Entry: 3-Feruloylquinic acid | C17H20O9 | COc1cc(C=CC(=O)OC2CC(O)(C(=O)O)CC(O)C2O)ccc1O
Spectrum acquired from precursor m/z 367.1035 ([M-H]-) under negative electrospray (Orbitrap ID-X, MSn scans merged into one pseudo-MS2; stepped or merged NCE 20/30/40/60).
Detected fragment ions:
large [over 30%]: 134.037 [C8H6O2-] 193.050 [C10H9O4-]
medium [5 to 30%]: 89.040 [C7H5-] 117.035 [C8H5O-] 149.061 [C9H9O2-] 191.056 [C7H11O6-] 367.103 [C17H19O9-]
small [up to 5%]: 173.045 [C7H9O5-] 106.042 [C7H6O-] 155.035 [C7H7O4-]
